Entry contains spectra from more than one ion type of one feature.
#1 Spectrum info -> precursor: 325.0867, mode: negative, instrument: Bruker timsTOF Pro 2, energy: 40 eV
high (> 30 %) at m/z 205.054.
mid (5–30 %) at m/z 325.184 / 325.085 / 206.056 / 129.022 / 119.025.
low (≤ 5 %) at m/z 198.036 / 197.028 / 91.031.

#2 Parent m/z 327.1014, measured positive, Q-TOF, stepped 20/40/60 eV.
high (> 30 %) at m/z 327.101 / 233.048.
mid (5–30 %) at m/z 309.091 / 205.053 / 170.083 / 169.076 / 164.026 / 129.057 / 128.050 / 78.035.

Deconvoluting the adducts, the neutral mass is 326.0940 from 325.0867 as [M-H]-, 326.0941 from 327.1014 as [M+H]+.
- Formula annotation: C17H15ClN4O
- What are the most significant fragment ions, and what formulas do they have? from the [M+H]+ precursor, 309.091 C17H14ClN4+, 233.048 C12H10ClN2O+, 205.053 C11H10ClN2+, 170.083 C11H10N2+, 169.076 C11H9N2+
- Structure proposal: Cc1nn(-c2ccc(C(=O)Nc3ccccn3)cc2)c(C)c1Cl
- Compound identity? 4-(4-chloro-3,5-dimethyl-1H-pyrazol-1-yl)-N-(pyridin-2-yl)benzamide
